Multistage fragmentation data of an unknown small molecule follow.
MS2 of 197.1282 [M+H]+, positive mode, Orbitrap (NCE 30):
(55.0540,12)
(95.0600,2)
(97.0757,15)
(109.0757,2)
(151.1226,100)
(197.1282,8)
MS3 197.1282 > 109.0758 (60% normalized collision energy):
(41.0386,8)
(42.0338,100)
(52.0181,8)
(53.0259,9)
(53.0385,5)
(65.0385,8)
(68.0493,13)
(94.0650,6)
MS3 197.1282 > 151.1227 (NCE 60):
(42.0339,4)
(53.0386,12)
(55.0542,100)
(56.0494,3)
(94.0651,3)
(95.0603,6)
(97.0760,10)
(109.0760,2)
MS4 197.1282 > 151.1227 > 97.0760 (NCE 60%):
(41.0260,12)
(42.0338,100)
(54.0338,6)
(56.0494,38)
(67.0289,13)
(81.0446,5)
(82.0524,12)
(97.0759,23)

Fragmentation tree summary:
C10H17N2O2+ -(C4H8O2)-> C6H9N2+
C10H17N2O2+ -(CH2O2)-> C9H15N2+ -(C4H6)-> C5H9N2+
Q: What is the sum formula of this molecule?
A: C10H16N2O2
Q: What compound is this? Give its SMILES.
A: Cc1cc(C)n(C(C(=O)O)C(C)C)n1
